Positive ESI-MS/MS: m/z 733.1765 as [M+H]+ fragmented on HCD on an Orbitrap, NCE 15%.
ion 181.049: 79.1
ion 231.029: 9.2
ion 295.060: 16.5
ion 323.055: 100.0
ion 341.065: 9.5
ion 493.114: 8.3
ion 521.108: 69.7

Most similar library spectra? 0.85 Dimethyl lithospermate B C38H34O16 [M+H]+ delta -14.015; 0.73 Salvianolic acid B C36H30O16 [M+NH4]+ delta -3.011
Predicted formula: C37H32O16
Fragment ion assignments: 521.108 C27H21O11+; 323.055 C18H11O6+; 181.049 C9H9O4+
IHD? 22
Based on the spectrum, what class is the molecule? 2-arylbenzofuran flavonoids
Detected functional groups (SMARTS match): carboxylic acid; ester; phenol; methoxy; benzene ring
Structure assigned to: 9''-Methyl salvianolate B
Tentative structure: COC(=O)C(Cc1ccc(O)c(O)c1)OC(=O)C1c2c(C=CC(=O)OC(Cc3ccc(O)c(O)c3)C(=O)O)ccc(O)c2OC1c1ccc(O)c(O)c1
